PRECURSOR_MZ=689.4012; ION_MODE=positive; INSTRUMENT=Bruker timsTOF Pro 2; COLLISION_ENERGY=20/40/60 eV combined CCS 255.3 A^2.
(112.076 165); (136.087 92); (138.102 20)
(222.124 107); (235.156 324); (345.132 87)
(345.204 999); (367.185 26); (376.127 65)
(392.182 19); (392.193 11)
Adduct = [2M+H]+
Formula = C17H24N6O2
Smiles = CC1OCCN(Cc2nnc(C3CC3)n2C)C1c1nc(C2CC2)no1
